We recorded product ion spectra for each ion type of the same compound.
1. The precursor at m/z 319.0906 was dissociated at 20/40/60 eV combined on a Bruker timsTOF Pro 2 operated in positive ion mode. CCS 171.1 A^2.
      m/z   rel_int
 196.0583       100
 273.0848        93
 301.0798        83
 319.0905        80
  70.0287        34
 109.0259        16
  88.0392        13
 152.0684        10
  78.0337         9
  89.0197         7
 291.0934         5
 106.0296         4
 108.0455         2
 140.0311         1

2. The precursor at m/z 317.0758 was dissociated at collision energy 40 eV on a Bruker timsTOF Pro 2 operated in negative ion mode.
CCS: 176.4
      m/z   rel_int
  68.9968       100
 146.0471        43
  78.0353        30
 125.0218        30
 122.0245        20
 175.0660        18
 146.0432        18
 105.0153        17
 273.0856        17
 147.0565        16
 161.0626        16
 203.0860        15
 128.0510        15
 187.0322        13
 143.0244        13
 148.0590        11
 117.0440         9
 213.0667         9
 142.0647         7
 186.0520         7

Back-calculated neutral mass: 318.0833 from 319.0906 as [M+H]+, 318.0831 from 317.0758 as [M-H]-.
Deduce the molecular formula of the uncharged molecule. C13H13F3N2O4
Annotate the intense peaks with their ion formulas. from the [M-H]- precursor, 125.0218 C4H4F3O-; 122.0245 C6H4NO2-; 105.0153 C4H3F2O-; 78.0353 C5H4N-; 68.9968 CF3-
Give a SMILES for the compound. CC1C(C(F)(F)F)OCCN1C(=O)c1ccc(C(=O)O)nc1
